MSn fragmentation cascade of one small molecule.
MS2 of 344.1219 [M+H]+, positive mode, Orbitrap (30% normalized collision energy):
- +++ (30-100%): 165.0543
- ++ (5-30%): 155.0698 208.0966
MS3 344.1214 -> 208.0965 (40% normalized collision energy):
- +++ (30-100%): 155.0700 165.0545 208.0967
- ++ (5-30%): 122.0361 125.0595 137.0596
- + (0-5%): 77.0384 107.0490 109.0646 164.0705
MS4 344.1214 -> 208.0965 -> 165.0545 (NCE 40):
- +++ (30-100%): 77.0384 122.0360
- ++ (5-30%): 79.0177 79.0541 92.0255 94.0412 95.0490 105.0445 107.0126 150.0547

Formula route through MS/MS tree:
C15H17F3N3O3+ -(C4H3F3N2)-> C11H14NO3+ -(C2H5N)-> C9H9O3+
formula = C15H16F3N3O3
smiles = COc1cc(OC)cc(C(=O)NCCn2ccc(C(F)(F)F)n2)c1
